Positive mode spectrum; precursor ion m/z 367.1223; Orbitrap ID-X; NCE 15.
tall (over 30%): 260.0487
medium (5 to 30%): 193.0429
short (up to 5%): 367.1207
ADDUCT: [M+H]+
FORMULA: C19H18N4O2S
PRECURSOR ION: C19H19N4O2S+
SMILES: Cc1ccc(NC(=O)CSc2nc(=O)cc(N)n2-c2ccccc2)cc1
